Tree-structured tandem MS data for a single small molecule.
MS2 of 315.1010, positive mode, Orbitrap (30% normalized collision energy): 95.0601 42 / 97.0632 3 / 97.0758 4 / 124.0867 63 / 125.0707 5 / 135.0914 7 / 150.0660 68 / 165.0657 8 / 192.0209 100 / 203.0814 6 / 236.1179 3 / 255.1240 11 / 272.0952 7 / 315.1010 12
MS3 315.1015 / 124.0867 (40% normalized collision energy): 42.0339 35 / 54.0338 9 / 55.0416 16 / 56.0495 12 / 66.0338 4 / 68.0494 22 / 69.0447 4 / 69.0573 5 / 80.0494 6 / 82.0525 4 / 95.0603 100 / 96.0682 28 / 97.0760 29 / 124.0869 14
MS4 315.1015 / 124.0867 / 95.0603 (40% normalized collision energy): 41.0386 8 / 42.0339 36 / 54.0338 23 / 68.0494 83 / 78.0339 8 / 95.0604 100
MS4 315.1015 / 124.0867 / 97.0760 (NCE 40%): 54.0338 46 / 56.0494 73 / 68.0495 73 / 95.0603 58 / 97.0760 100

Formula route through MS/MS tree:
C16H16ClN4O+, minus C10H6ClNO gives C6H10N3+, minus CH3N gives C5H7N2+
C16H16ClN4O+, minus C10H6ClNO gives C6H10N3+, minus CHN gives C5H9N2+
1. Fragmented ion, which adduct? [M+H]+
2. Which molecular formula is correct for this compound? C16H15ClN4O
3. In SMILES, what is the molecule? Cc1cc(Cl)cc2cc(C(=O)N3Cc4cnn(C)c4C3)[nH]c12
